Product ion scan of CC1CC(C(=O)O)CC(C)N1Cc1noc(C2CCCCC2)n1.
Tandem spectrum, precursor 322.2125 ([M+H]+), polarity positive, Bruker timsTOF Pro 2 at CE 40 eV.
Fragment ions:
95.0857 9 (C7H11+)
97.1013 2 (C7H13+)
124.1124 14 (C8H14N+)
142.0863 9 (C7H12NO2+)
149.1075 2 (C9H13N2+)
152.1069 3 (C9H14NO+)
170.1181 100 (C9H16NO2+)
195.1129 4
Collision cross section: 182.3
